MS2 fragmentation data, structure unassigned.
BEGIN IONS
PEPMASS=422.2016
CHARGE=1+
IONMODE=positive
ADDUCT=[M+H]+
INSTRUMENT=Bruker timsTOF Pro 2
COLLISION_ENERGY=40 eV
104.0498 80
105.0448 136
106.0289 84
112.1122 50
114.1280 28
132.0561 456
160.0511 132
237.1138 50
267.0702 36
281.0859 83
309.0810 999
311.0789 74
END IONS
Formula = C23H27N5OS
Smiles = Cc1ccccc1-n1c(SCC(=O)N2CC(C)CC(C)C2)nnc1-c1cccnc1
